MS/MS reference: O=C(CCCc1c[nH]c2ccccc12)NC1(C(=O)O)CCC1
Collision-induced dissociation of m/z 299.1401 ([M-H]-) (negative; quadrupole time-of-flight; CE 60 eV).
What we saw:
s, >30%: 116.0507 [C8H6N-] / 96.0452 [C5H6NO-] / 114.0553 [C5H8NO2-] / 86.0241 [C3H4NO2-] / 142.0665 [C10H8N-]
m, 5-30%: 166.0646 / 130.0677 [C9H8N-] / 184.0743 / 156.0814 [C11H10N-] / 128.0511 [C9H6N-] / 155.0745 / 182.0961
w, <5%: 71.0492 [C4H7O-]
